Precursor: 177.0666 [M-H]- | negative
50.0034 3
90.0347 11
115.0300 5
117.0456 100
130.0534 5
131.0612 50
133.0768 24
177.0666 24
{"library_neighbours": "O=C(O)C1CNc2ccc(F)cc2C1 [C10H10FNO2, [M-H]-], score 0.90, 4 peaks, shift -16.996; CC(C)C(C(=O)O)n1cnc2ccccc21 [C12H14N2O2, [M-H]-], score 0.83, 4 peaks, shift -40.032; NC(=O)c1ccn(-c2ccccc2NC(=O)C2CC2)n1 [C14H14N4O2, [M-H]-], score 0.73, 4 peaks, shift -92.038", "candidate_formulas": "C9H10N2O2 (-2.0 ppm), C4H11ClN6 (+2.8 ppm)", "formula": "C9H10N2O2", "fragments": "133.0768 C8H9N2-, 131.0612 C8H7N2-, 117.0456 C7H5N2-", "groups": "carboxylic acid, pyrimidine", "smiles": "O=C(O)C1CCc2ncncc2C1", "instrument": "Orbitrap ID-X, MSn scans merged into one pseudo-MS2", "collision_energy": "stepped or merged NCE 20/30/40/60"}
